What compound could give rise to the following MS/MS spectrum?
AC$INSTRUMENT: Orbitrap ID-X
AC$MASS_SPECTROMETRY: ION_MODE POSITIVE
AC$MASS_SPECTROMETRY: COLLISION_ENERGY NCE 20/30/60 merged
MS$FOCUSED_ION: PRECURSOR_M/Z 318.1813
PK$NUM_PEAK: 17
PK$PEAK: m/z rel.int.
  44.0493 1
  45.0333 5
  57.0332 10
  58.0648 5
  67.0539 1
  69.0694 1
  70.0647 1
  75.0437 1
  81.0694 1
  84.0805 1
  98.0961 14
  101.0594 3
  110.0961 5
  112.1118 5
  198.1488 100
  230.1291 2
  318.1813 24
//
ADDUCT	[M+H]+
FORMULA	C17H23N3O3
SMILES	N#Cc1ccnc(OCC2CCN(CC3COCCO3)CC2)c1
